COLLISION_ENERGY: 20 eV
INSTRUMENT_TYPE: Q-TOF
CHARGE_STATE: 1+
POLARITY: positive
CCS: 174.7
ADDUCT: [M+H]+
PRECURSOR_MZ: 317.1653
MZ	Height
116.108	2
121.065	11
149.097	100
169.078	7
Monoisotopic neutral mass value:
316.1587
Molecular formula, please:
C18H21FN2O2
Q: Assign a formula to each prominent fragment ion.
169.078 C8H10FN2O+; 149.097 C10H13O+; 121.065 C8H9O+
Top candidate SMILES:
CCOc1ccc(C(C)NC(=O)NCc2ccccc2F)cc1
